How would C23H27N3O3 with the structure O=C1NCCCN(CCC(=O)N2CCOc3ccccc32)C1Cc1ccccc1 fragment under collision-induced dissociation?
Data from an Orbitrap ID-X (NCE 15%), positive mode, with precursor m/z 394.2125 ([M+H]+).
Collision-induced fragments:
394.2122   100; 217.1336   88; 189.1386   42; 366.2172   33; 233.1285   29; 231.1493   6; 219.1128   4; 323.1752   2
